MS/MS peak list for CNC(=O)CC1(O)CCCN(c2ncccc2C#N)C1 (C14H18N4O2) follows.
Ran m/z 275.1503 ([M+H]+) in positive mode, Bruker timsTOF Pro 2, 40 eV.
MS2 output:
(82.066 0.309) = C5H8N+; (95.073 0.337) = C6H9N+; (132.056 0.281) = C7H6N3+; (158.021 0.055); (198.102 1.000) = C12H12N3+
Ion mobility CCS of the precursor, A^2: 264.0
